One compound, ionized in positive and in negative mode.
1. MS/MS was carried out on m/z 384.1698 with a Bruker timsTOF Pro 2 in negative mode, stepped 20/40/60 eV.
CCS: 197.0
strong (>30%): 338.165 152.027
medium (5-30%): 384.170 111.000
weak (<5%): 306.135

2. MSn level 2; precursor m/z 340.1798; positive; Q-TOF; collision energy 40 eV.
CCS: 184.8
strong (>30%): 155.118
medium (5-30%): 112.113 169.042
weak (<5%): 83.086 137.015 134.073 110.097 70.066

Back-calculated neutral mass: 339.1716 from 384.1698 as [M+HCOO]-, 339.1725 from 340.1798 as [M+H]+.
Elemental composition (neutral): C17H26ClN3O2
Note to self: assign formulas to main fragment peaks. from the [M+H]+ precursor, 169.042 C9H10ClO+; 155.118 C8H15N2O+; 112.113 C7H14N+; 83.086 C6H11+
Best-matching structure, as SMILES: C1CNCCC1(C)CNC(=O)NC(COC)c1ccc(Cl)cc1
